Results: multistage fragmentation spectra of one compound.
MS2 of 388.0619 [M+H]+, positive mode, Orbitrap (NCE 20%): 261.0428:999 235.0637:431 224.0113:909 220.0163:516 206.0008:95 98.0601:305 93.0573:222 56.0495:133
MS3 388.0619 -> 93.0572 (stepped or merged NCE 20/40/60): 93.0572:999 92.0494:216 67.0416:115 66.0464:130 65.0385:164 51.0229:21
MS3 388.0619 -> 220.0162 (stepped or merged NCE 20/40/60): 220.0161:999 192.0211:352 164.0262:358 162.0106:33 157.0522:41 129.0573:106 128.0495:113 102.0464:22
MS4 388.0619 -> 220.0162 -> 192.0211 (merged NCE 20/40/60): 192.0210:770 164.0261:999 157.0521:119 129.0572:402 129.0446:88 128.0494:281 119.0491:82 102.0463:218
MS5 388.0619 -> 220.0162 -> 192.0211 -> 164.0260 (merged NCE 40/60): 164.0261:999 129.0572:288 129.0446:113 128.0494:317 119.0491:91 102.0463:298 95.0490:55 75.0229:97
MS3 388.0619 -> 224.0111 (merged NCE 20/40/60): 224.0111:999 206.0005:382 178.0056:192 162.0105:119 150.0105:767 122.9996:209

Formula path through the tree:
C19H16Cl2N3O2+ -(C13H9Cl2N2O2)-> C6H7N+
{"formula": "C19H15Cl2N3O2", "smiles": "Cc1cc(C(=CNc2ccc(Cl)cc2)C(=O)Nc2ccc(Cl)cc2)on1", "name": "CCMI"}
